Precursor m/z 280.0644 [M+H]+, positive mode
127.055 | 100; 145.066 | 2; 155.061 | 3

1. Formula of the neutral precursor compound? C13H13NO4S
2. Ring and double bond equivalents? 8
3. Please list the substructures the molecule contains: carboxylic acid, sulfonamide, benzene ring
4. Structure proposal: CN(CC(=O)O)S(=O)(=O)c1ccc2ccccc2c1
5. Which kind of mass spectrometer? Bruker timsTOF Pro 2
6. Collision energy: 40 eV
7. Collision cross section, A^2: 158.5
